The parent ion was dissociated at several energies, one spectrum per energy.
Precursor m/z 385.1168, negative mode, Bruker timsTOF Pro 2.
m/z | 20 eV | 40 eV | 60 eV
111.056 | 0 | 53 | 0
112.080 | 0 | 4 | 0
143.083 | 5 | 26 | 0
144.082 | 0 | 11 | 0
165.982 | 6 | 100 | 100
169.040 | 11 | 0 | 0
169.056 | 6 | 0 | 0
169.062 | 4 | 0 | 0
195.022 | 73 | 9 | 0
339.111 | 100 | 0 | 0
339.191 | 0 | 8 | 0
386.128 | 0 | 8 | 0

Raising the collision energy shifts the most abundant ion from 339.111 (C16H20ClN2O4-) to 165.982 (C8H3ClO2-).
{"adduct": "[M+HCOO]-", "fragments": "339.111 C16H20ClN2O4-; 195.022 C10H8ClO2-; 165.982 C8H3ClO2-; 144.082 C10H10N-; 143.083 C6H11N2O2-; 111.056 C5H7N2O-", "formula": "C16H21ClN2O4", "smiles": "CCOc1c(Cl)cccc1CC(=O)N1CC(OC)CC1C(N)=O"}
